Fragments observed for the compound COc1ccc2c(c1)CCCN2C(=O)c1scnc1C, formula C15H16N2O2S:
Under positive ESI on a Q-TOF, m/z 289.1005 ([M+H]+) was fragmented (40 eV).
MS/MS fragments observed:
99.014 86 C4H5NS+
126.001 258 C5H4NOS+
130.066 90 C9H8N+
131.073 114 C9H9N+
136.076 112 C8H10NO+
147.069 175 C9H9NO+
148.076 161 C9H10NO+
162.055 226 C9H8NO2+
162.092 999 C10H12NO+
164.108 89 C10H14NO+
261.070 75 C13H13N2O2S+
289.101 157 C15H17N2O2S+
Ion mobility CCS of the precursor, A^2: 166.7
